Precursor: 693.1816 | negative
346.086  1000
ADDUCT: [2M-H]-
FORMULA: C16H17N3O4S
PRECURSOR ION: C32H33N6O8S2-
INSTRUMENT: Bruker timsTOF Pro 2
COLLISION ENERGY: 20 eV
CCS: 249.2
